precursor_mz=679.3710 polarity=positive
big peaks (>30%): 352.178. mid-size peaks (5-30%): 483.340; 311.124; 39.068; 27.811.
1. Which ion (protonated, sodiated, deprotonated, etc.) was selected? [2M+Na]+
2. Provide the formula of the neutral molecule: C18H24N4O2
3. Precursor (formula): C36H48N8NaO4+
4. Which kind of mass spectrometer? Bruker timsTOF Pro 2
5. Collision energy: 20 eV
6. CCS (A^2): 266.1
